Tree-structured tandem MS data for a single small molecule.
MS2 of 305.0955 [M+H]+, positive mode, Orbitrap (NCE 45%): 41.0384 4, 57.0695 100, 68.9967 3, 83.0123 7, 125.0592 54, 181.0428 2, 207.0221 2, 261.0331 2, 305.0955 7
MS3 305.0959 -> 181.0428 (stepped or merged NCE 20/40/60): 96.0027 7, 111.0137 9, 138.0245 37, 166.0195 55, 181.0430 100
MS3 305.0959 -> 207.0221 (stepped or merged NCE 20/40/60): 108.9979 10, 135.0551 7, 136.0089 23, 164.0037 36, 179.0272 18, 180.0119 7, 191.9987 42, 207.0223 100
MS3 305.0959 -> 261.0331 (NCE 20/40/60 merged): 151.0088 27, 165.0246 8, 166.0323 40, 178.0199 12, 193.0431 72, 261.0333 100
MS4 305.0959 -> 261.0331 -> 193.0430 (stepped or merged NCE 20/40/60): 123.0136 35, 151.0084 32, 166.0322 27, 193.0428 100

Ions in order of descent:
C15H17N2O3S+ -(C6H10O)-> C9H7N2O2S+
C15H17N2O3S+ -(C3H8)-> C12H9N2O3S+
Question: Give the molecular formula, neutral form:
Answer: C15H16N2O3S
Question: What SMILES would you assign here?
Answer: CCCCc1c(O)nc2sc3cc(OC)ccc3n2c1=O
